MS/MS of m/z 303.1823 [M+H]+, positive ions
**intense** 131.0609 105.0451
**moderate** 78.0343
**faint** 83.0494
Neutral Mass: 302.1743
Candidate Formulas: C16H22N4O2 (+2.5 ppm), C15H27ClN2O2 (-3.6 ppm), C16H30OS2 (+4.0 ppm), C15H26O6 (+6.9 ppm); 16 CHNOPSFCl formulas within 10 ppm
Formula: C16H22N4O2
Groups: urea, pyridine, imidazole
Name: 3-ethyl-1-({imidazo[1,2-a]pyridin-2-yl}methyl)-3-[(oxolan-3-yl)methyl]urea
Smiles: CCN(CC1CCOC1)C(=O)NCc1cn2ccccc2n1
Instrument: Bruker timsTOF Pro 2
Collision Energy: 60 eV
Ccs: 170.3
